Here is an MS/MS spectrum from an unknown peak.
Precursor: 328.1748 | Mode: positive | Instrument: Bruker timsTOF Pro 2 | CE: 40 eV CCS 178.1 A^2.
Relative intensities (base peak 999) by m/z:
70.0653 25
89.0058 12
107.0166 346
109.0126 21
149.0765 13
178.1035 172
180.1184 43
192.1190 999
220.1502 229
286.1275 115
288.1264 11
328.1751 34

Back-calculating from [M+H]+, 328.1748 - 1.0073 yields a neutral mass of 327.1675 Da.
Filtering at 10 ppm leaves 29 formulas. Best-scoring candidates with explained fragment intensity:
C15H20F3N5 +1.4 ppm, 99%
C17H26FNO2S +2.1 ppm, 99%
C10H23F2N7OS +6.8 ppm, 99%
C12H29N3O3S2 +7.6 ppm, 99%
Explained-intensity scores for C17H26FNO2S and C15H20F3N5 are indistinguishable; the molecular formula is C17H26FNO2S (+2.1 ppm, RDBE 5).
Fragment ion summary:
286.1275 C14H21FNO2S+, loss of propene (C3H6)
220.1502 C14H19FN+, loss of C3H8O2S
192.1190 C12H15FN+, loss of C5H12O2S
178.1035 C11H13FN+, loss of C6H14O2S
107.0166 C3H7O2S+, loss of C14H20FN
Assign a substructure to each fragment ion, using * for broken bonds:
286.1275 *S(=O)(=O)CCCN1CCC(c2ccc(F)cc2)CC1
220.1502 *CCCN1CCC(c2ccc(F)cc2)CC1
192.1190 *CN1CCC(c2ccc(F)cc2)CC1
178.1035 *N1CCC(c2ccc(F)cc2)CC1
The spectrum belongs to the C17H26FNO2S compound C1CN(CCCS(=O)(=O)C(C)C)CCC1c1ccc(F)cc1.
